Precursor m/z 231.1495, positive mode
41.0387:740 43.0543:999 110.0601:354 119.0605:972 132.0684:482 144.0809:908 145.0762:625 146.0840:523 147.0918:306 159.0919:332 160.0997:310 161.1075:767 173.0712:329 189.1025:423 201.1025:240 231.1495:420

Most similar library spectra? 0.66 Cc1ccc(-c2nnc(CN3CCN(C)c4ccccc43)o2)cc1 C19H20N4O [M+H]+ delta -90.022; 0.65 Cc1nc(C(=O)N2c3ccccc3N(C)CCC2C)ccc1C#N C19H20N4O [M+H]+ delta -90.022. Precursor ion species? [M+H]+. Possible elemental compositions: C14H18N2O (+1.3 ppm), C11H19FN2O2 (-3.6 ppm). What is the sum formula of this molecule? C14H18N2O. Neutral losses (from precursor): C3H6 (propene) to 189.1025. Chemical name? ibudilast. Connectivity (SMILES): c1(C(C)C)nn2ccccc2c1C(=O)C(C)C. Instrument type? Orbitrap ID-X. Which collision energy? NCE 45%.
